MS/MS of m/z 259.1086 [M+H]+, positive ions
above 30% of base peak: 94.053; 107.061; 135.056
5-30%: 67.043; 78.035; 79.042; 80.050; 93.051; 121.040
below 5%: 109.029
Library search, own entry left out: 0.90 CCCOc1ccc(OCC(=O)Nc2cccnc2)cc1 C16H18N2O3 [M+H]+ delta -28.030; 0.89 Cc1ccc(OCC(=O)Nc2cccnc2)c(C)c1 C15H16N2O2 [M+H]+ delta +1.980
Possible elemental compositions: C7H20ClN4O2P (+0.3 ppm), C11H15FN2O4 (-1.0 ppm), C11H21ClF2S (-2.8 ppm), C14H14N2O3 (+3.4 ppm), C6H19ClN6OS (-6.3 ppm); 25 CHNOPSFCl formulas within 10 ppm
Assigned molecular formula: C14H14N2O3
Which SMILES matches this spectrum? COc1ccc(OCC(=O)Nc2cccnc2)cc1
Proposed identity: 2-(4-methoxyphenoxy)-N-(pyridin-3-yl)acetamide
Instrument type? Bruker timsTOF Pro 2
Which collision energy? 60 eV
